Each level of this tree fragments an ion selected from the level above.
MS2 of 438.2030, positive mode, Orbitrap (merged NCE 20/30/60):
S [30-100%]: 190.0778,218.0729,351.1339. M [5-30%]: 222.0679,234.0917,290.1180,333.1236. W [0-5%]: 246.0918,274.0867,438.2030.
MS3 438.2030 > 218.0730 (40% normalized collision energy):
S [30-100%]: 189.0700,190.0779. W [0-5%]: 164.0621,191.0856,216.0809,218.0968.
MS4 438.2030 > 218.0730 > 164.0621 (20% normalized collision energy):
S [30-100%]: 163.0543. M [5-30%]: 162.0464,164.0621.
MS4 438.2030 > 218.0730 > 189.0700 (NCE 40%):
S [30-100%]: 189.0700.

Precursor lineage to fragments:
C24H28N3O5+ -(C8H18N3O4)-> C16H10O+ -(C3H2O)-> C13H8+
C24H28N3O5+ -(C8H18N3O4)-> C16H10O+ -(CHO)-> C15H9+
What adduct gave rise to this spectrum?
[M+H]+
State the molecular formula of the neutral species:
C24H27N3O5
Any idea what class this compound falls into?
Benzenoids > Benzene and substituted derivatives > Benzoic acids and derivatives
SMILES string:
CC(O)C(NC(=O)c1ccc(C#Cc2ccc(CN3CCOCC3)cc2)cc1)C(=O)NO
